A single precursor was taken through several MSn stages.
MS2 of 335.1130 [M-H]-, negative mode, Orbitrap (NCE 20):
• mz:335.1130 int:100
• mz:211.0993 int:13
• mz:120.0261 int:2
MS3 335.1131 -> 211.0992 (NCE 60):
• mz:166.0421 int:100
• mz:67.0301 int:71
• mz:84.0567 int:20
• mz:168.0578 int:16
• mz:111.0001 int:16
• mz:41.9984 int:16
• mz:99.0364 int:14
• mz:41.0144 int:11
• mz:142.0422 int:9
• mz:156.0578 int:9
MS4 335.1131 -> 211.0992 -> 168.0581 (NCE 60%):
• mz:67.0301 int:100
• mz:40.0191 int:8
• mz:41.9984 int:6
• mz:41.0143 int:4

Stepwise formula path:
C13H15F4N4O2- -(CH4F4O2)-> C12H11N4-
1. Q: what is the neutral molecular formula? C13H16F4N4O2
2. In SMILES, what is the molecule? Cc1nc(N2CCN(C(=O)CCC(F)(F)F)CC2)[nH]c(=O)c1F
